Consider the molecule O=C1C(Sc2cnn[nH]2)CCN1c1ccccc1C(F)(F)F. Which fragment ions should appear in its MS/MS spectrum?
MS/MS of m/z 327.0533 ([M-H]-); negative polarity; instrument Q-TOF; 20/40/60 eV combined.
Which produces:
{"mzs": [70.984, 86.991, 98.990, 99.998, 126.001, 260.037, 327.053],
 "intensities": [88, 28, 612, 569, 36, 127, 1000],
 "ann": ["", "C3H3OS-", "C4H3OS-", "C2H2N3S-", "", "C11H9F3NOS-", "C13H10F3N4OS-"]}
CCS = 164.0
